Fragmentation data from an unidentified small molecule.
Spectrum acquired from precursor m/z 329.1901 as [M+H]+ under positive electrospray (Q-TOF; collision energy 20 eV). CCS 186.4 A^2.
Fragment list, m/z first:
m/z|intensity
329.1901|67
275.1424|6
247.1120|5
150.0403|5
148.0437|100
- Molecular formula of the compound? C16H28N2O3S
- Putative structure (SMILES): O=C(CN1CCS(=O)(=O)CC1)N(CC1CC1)C1CCCCC1
